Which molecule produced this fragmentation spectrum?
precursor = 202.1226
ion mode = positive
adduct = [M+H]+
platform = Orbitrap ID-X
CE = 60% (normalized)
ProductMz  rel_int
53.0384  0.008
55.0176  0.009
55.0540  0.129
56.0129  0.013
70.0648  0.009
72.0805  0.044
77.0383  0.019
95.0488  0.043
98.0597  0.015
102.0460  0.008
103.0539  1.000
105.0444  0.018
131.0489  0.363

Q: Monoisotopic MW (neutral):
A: 201.1154
Q: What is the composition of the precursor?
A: C13H16NO+
Q: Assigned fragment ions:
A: 131.0489 C9H7O+; 103.0539 C8H7+; 95.0488 C6H7O+; 72.0805 C4H10N+; 55.0540 C4H7+
Q: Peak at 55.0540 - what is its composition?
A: C4H7+
Q: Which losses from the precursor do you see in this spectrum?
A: C4H9N (pyrrolidine) to 131.0489
Q: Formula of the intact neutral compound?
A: C13H15NO
Q: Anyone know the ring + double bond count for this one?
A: 7
Q: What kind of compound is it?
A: Phenylpropanoids and polyketides / Cinnamic acids and derivatives
Q: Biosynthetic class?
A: Alkaloids > Lysine alkaloids
Q: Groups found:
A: amide, benzene ring, pyrrolidine
Q: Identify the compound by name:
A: 1-Cinnamoylpyrrolidine
Q: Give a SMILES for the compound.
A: O=C(C=Cc1ccccc1)N1CCCC1
